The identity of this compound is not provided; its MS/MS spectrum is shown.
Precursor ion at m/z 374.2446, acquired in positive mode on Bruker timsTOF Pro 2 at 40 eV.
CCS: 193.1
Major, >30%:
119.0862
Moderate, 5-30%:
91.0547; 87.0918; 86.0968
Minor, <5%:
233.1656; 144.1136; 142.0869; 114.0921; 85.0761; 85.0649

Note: [M+H]+ assumed; M = 374.2446 - 1.0073 = 373.2373 Da.
Taking C21H31N3O3 from the 29 candidates at 10 ppm (+2.1 ppm error, RDBE 8).
Peak-by-peak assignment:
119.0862 C9H11+, loss of C12H21N3O3
87.0918 C4H11N2+, loss of C17H21NO3
86.0968 C5H12N+, loss of C16H20N2O3
85.0649 C5H9O+, loss of C16H23N3O2
Fragment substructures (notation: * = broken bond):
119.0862 *C(C)(C)c1ccccc1
87.0918 *N1CCN(*)CC1
85.0649 *C(=O)C(C)CC
The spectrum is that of 2-methyl-N-{2-[4-(2-methyl-2-phenylpropanoyl)piperazin-1-yl]-2-oxoethyl}butanamide, C21H31N3O3, SMILES CCC(C)C(=O)NCC(=O)N1CCN(C(=O)C(C)(C)c2ccccc2)CC1.
